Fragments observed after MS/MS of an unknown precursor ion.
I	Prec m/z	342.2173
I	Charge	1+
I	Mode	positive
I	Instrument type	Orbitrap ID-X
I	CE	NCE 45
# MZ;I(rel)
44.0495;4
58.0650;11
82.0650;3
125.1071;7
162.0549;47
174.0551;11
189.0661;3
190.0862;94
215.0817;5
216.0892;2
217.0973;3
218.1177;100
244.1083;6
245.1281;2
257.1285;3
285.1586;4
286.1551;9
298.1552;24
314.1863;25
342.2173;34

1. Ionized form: [M+H]+
2. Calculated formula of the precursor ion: C20H28N3O2+
3. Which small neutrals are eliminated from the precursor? C2H4 (ethylene) to 314.1863
4. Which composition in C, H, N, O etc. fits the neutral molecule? C20H27N3O2
5. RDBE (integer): 9
6. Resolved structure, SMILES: CCOc1cc2nccc(N3CC4CN(C)CC4C3)c2cc1OCC
